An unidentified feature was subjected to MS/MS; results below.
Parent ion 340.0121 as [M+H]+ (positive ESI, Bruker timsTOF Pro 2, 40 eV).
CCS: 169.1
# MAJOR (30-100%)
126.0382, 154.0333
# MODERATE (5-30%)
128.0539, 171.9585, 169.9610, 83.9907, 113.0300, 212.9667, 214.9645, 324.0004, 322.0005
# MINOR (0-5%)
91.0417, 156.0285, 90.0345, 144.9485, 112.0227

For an [M+H]+ ion, the uncharged species has mass 340.0121 - 1.0073 = 339.0048 Da.
Elemental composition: C13H14BrN3OS, +2.1 ppm, RDBE 8.
Peak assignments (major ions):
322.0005 C13H13BrN3S+, loss of water (H2O)
212.9667 C7H6BrN2O+, loss of C6H9NS
169.9610 C6H5BrN+, loss of C7H10N2OS
154.0333 C7H8NOS+, loss of C6H7BrN2
128.0539 C6H10NS+, loss of C7H5BrN2O
126.0382 C6H8NS+, loss of C7H7BrN2O
113.0300 C5H7NS+, loss of C8H8BrN2O
91.0417 C6H5N+, loss of C7H10BrN2OS
83.9907 C3H2NS+, loss of C10H13BrN2O
Each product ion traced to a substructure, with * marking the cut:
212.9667 *C(=O)Nc1ncc(C)cc1Br
169.9610 *c1ncc(C)cc1Br
154.0333 *C(=O)c1cnc(C(C)C)s1
128.0539 *c1cnc(C(C)C)s1
The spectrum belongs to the C13H14BrN3OS compound Cc1cnc(NC(=O)c2cnc(C(C)C)s2)c(Br)c1.
